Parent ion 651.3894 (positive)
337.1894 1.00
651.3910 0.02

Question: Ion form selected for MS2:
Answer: [2M+Na]+
Question: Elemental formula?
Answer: C19H26N2O2
Question: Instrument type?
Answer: Bruker timsTOF Pro 2
Question: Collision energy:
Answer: 20 eV
Question: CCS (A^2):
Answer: 249.2
